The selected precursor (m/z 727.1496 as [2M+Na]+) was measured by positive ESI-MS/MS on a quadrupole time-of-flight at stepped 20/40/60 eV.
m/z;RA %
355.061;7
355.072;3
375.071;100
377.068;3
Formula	C15H14F2N4O2S
Precursor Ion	C30H28F4N8NaO4S2+
